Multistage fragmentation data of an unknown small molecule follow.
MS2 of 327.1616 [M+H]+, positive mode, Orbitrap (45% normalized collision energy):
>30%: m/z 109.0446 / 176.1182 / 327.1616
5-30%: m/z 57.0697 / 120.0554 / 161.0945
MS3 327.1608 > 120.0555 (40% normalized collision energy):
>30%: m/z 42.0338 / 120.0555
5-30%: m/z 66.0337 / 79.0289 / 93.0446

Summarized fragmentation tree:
C18H20FN4O+ -(C12H14FNO)-> C6H6N3+
- Molecular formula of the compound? C18H19FN4O
- Proposed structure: CC(C)(C)c1cn2nc(C(=O)NCc3ccccc3F)ccc2n1
